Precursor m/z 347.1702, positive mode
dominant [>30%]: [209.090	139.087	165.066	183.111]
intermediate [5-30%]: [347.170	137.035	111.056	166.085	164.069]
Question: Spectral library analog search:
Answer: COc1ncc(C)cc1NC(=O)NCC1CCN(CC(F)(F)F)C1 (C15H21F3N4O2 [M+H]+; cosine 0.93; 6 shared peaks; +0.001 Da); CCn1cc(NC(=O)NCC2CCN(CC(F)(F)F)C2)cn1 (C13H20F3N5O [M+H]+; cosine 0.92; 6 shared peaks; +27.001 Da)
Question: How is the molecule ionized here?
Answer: [M+H]+
Question: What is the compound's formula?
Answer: C15H21F3N4O2
Question: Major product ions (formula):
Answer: 209.090 C8H12F3N2O+; 183.111 C7H14F3N2+; 166.085 C7H11F3N+; 165.066 C8H9N2O2+; 164.069 C7H9F3N+; 139.087 C7H11N2O+; 137.035 C6H5N2O2+; 111.056 C5H7N2O+
Question: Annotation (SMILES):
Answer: C1(CNC(=O)Nc2cccnc2OCC)CCN(CC(F)(F)F)C1
Question: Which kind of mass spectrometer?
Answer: Bruker timsTOF Pro 2
Question: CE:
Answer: 20 eV
Question: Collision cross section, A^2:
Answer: 176.3
